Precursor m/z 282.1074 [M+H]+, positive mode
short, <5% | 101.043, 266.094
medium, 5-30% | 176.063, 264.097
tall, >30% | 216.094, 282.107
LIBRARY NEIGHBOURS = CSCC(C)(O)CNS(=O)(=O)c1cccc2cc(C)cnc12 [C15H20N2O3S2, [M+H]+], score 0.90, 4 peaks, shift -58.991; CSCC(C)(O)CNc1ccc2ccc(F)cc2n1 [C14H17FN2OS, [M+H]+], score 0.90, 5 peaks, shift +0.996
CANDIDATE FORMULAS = C7H15F4N3O4 (+0.9 ppm), C13H16FN3OS (+1.1 ppm), C15H17ClFNO (+6.6 ppm), C13H19N3S2 (-6.8 ppm), C5H15ClF3N7O (+8.0 ppm); 25 CHNOPSFCl formulas within 10 ppm
FORMULA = C13H16FN3OS
PRECURSOR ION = C13H17FN3OS+
FRAGMENTS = 264.097 C13H15FN3S+; 216.094 C12H11FN3+; 176.063 C9H7FN3+
SMILES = CSCC(C)(O)CNc1ncnc2ccc(F)cc12
INSTRUMENT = Bruker timsTOF Pro 2
COLLISION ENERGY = 20 eV
CCS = 161.6
